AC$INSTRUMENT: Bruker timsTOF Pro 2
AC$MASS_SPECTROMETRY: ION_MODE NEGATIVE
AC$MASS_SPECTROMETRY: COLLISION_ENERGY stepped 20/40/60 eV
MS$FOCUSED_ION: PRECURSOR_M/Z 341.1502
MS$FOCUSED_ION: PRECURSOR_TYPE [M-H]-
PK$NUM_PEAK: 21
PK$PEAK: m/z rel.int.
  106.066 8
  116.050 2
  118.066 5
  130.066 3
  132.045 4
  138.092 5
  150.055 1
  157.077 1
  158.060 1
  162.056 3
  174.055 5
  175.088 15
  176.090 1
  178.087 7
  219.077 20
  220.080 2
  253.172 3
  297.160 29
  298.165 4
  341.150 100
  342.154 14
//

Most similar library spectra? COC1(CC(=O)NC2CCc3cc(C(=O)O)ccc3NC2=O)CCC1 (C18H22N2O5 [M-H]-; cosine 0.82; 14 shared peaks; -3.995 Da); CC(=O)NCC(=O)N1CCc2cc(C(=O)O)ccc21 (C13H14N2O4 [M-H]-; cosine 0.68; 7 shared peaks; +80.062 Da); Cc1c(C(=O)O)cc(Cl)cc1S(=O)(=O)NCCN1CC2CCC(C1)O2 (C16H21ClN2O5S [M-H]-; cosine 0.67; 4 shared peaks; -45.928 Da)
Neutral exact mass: 342.1580
Which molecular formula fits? C19H22N2O4
Major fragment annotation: 297.160 C18H21N2O2-, 219.077 C11H11N2O3-, 175.088 C10H11N2O-
Suggested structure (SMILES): O=C(O)c1ccc2c(c1)CCC(NC(=O)C1CCCC13CC3)C(=O)N2
